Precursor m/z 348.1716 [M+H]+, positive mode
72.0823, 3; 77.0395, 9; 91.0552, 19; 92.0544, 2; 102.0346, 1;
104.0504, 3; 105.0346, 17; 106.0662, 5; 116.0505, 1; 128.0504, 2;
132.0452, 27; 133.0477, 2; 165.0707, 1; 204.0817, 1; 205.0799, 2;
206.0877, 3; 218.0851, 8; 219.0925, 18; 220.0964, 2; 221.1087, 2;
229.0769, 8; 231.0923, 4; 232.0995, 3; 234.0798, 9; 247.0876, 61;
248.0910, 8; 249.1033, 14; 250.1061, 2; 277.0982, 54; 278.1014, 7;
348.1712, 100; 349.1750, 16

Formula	C21H21N3O2
Diagnostic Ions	91.0552 = benzyl/tropylium; 77.0395 = phenyl
Rdbe	13
Groups	amide; tertiary amine; benzene ring; pyrrolidine
Smiles	O=C(Nc1ccccc1CN1CCCC1)c1cc(-c2ccccc2)on1
Name	5-phenyl-N-{2-[(pyrrolidin-1-yl)methyl]phenyl}-1,2-oxazole-3-carboxamide
Instrument	Bruker timsTOF Pro 2
Collision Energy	stepped 20/40/60 eV
Ccs	187.9
